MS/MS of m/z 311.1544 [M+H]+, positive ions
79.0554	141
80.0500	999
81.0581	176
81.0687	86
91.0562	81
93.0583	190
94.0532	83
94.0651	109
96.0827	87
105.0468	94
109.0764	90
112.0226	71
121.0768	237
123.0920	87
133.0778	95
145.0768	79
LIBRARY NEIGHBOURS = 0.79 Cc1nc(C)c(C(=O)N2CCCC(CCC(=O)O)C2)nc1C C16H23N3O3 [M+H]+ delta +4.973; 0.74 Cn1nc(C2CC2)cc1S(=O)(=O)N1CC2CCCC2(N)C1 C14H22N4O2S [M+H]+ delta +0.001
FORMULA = C14H22N4O2S
FRAGMENTS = 121.0768 C7H9N2+, 109.0764 C6H9N2+, 105.0468 C3H9N2S+, 94.0651 C6H8N+, 93.0583 C6H7N+, 81.0581 C5H7N+, 80.0500 C5H6N+, 79.0554 C6H7+
RDBE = 6
SMILES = Cn1nc(C2CC2)cc1S(=O)(=O)N1CC(N)C2(CCC2)C1
INSTRUMENT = Bruker timsTOF Pro 2
COLLISION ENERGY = 60 eV
CCS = 178.4
